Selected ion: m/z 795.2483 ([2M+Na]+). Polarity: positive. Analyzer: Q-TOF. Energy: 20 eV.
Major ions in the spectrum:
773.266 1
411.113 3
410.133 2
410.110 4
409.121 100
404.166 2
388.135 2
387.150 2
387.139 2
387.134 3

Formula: C20H22N2O4S
